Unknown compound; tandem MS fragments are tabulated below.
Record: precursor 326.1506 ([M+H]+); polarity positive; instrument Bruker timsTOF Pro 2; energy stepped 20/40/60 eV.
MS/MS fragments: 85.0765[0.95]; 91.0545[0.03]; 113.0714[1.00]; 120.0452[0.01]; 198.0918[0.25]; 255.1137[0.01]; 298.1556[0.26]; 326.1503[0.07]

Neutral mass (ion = [M+H]+): 326.1506 - 1.0073 = 325.1433 Da.
My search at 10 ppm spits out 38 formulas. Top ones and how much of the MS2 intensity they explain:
C9H21FN7O3P +1.8 ppm, 100%
C18H19N3O3 +2.1 ppm, 100%
C12H20N7O2P +5.3 ppm, 100%
C11H16FN9O2 +6.8 ppm, 100%
Equal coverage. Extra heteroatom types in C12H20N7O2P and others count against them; C18H19N3O3 stands (+2.1 ppm, RDBE 11).
Fragment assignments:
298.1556 C17H20N3O2+, loss of carbon monoxide (CO)
198.0918 C13H12NO+, loss of C5H8N2O2
113.0714 C5H9N2O+, loss of C13H11NO2
85.0765 C4H9N2+, loss of C14H11NO3
Conclusion: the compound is O=C1CN(CC(=O)Nc2ccccc2Oc2ccccc2)CCN1, formula C18H19N3O3.
